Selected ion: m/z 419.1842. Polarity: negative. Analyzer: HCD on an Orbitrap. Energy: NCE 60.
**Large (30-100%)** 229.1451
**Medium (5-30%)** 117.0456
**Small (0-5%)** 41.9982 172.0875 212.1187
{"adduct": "[M+HCOO]-", "candidate_formulas": "C23H25F3O (+0.7 ppm), C21H22N6O (+1.3 ppm), C17H27FN2O6 (+1.8 ppm), C20H27ClN4O (-3.6 ppm); 41 CHNOPSFCl formulas within 5 ppm", "formula": "C21H22N6O", "fragments": "229.1451 C13H17N4-; 212.1187 C13H14N3-; 117.0456 C7H5N2-; 41.9982 CNO-", "diagnostic_ions": "41.9982 = cyanate", "name": "Glasdegib", "smiles": "c1cc(C#N)ccc1NC(=O)NC1CCN(C)C(c2nc3ccccc3[nH]2)C1"}
